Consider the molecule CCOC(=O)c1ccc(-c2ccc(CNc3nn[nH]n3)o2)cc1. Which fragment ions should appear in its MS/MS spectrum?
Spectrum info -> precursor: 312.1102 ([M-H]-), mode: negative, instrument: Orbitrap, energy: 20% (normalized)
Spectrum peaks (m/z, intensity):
W (≤ 5 %): 229.0858; 255.0884
M (5–30 %): 42.0092
S (> 30 %): 312.1091; 269.0921; 83.0231
